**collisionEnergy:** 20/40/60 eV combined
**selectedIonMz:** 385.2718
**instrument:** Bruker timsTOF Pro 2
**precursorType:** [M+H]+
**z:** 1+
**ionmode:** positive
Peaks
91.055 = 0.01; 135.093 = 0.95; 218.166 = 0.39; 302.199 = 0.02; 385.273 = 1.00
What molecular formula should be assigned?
C21H32N6O
Fragment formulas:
218.166 C13H20N3+, 135.093 C8H11N2+
Notes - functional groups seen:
tertiary amine, piperidine, pyrazole
Assigned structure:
CC(C)N(C)c1cnn(C2CCCN(Cc3cc4n(n3)CCCC4)C2)c(=O)c1
